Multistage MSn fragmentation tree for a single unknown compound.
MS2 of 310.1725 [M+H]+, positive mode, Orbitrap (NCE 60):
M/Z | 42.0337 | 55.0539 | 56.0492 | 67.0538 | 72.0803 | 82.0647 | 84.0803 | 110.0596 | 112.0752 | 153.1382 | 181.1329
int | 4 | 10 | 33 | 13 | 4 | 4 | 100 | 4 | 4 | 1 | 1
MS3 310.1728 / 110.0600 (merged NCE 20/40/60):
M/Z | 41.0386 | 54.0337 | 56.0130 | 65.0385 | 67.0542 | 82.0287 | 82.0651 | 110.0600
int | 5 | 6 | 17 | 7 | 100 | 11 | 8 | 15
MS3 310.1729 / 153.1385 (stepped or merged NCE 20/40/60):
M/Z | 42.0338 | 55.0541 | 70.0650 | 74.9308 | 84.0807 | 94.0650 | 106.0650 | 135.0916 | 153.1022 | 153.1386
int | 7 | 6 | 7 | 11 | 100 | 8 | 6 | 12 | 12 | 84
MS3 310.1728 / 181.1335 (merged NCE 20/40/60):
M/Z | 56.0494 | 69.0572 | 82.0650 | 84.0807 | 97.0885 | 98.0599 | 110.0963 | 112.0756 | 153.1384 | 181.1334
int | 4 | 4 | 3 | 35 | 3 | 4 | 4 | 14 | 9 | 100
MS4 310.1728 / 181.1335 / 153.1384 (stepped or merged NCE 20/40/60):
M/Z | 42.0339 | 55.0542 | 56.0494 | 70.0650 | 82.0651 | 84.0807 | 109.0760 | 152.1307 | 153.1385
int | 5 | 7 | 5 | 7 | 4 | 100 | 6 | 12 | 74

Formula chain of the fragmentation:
C16H22F2N3O+, minus C10H14F2N2 gives C6H8NO+
C16H22F2N3O+, minus C7H5F2NO gives C9H17N2+
C16H22F2N3O+, minus C6H5F2N gives C10H17N2O+, minus CO gives C9H17N2+
Question: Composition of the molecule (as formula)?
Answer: C16H21F2N3O
Question: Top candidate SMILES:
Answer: O=C(Nc1cc(F)ccc1F)N1CCCC(N2CCCC2)C1
